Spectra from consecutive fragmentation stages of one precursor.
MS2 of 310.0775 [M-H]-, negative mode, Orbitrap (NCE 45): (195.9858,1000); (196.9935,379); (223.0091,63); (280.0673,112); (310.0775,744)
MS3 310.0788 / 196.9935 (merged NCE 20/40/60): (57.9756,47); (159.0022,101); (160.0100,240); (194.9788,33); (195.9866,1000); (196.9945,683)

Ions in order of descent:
C14H17ClN3OS-, minus C6H11NO gives C8H6ClN2S-
What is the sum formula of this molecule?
C14H18ClN3OS
Q: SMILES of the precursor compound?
c1c(Cl)cc2sc(NCCN3CCOCC3)nc2c1C
Best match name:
6-chloro-4-methyl-N-(2-morpholinoethyl)benzo[d]thiazol-2-amine
